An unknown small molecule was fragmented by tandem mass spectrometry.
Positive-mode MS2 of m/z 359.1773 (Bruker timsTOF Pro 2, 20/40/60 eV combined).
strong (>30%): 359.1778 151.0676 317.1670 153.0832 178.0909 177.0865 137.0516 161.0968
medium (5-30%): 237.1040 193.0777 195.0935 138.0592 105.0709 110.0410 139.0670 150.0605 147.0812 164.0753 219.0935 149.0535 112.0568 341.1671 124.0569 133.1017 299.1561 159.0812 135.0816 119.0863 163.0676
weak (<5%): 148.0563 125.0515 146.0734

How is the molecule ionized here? [M+H]+
Neutral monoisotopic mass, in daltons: 358.1693
Precursor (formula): C20H24FN2O3+
Which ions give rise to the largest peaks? 317.1670 C18H22FN2O2+, 178.0909 C10H11FN2+, 153.0832 C8H10FN2+, 151.0676 C8H8FN2+, 137.0516 C7H6FN2+
Deduce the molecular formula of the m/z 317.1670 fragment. C18H22FN2O2+
Which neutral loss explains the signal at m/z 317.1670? C2H2O
Empirical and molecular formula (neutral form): C20H23FN2O3
What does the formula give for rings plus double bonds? 10
What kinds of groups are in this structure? lactam; alcohol; aniline nitrogen; benzene ring; aryl fluoride
In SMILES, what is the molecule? Cc1ccc(OCC(O)CN2CCC(=O)Nc3cc(F)ccc32)c(C)c1
